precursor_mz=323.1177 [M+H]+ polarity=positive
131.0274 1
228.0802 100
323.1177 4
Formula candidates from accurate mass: C14H15F5N2O (-0.1 ppm), C15H24Cl2O3 (+0.5 ppm), C14H18N4O3S (+1.4 ppm), C13H23ClN2O3S (-4.2 ppm); 28 CHNOPSFCl formulas within 5 ppm
Molecular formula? C14H18N4O3S
Key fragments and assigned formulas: 228.0802 C9H14N3O2S+
2D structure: Cn1cnc(S(=O)(=O)N2CCCC(Oc3ccncc3)C2)c1
Which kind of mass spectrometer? Orbitrap ID-X
Energy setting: NCE 15%
